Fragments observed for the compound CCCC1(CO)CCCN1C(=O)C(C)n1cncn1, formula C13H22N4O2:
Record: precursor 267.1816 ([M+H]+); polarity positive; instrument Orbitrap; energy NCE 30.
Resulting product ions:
109.1011: I = 8
124.1120: I = 6
126.1276: I = 8
142.1225: I = 45
152.1432: I = 11
170.1539: I = 100
198.1487: I = 20
267.1813: I = 10
